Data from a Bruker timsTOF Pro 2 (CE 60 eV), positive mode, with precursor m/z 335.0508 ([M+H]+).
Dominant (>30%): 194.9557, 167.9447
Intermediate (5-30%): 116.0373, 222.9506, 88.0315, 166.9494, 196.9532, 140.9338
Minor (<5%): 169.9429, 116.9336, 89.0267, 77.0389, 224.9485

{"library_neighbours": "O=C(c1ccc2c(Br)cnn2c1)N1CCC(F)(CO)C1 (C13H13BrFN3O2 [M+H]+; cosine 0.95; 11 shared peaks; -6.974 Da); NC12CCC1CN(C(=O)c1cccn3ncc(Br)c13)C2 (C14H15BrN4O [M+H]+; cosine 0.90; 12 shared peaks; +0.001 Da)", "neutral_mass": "334.0429", "formula": "C14H15BrN4O", "groups": "amide, primary amine, pyridine, pyrrolidine, pyrazole, aryl bromide", "smiles": "c1cc(C(=O)N2CC3CCC3(N)C2)cn2ncc(Br)c12"}
